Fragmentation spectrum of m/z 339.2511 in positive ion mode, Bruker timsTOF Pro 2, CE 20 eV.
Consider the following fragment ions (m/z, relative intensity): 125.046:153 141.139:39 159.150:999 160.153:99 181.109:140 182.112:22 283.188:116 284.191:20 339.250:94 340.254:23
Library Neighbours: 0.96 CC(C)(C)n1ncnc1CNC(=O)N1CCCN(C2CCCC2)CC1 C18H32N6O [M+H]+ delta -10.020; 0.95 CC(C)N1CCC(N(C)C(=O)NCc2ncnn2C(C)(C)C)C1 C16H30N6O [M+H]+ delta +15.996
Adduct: [M+H]+
Formula: C16H30N6O2
Fragments: 181.109 C8H13N4O+, 159.150 C8H19N2O+, 125.046 C4H5N4O+
Smiles: CC(C)(O)CN1CCN(C(=O)NCc2ncnn2C(C)(C)C)CC1
Name: N-[(1-tert-butyl-1H-1,2,4-triazol-5-yl)methyl]-4-(2-hydroxy-2-methylpropyl)piperazine-1-carboxamide
